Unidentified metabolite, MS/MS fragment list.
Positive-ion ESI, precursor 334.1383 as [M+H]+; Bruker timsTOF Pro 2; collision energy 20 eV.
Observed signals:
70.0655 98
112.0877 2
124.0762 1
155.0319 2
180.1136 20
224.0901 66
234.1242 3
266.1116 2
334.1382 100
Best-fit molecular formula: C14H18F3N3O3. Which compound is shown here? 1-[2-(5-cyclopropyl-1,2,4-oxadiazol-3-yl)pyrrolidin-1-yl]-3-(2,2,2-trifluoroethoxy)propan-1-one. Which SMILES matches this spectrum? O=C(CCOCC(F)(F)F)N1CCCC1c1noc(C2CC2)n1.
